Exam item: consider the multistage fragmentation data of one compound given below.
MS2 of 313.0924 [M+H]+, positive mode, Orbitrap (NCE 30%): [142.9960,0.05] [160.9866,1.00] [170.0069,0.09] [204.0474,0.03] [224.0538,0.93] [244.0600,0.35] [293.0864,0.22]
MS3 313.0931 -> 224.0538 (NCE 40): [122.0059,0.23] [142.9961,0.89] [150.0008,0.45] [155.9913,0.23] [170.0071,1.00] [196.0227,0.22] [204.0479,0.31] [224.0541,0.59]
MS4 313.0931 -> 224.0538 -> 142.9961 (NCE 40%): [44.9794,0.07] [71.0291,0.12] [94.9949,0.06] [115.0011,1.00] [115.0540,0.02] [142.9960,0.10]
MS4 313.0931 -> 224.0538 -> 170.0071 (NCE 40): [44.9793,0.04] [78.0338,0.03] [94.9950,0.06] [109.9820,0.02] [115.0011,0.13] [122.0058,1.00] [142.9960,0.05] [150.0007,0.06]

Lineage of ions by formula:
C13H15F2N4OS+ -(C2H4FN3)-> C11H11FNOS+ -(C5H7N)-> C6H4FOS+
C13H15F2N4OS+ -(C2H4FN3)-> C11H11FNOS+ -(C4H6)-> C7H5FNOS+
FORMULA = C13H14F2N4OS
SMILES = O=C(c1ccsc1C(F)F)N1CCCC(n2cncn2)C1
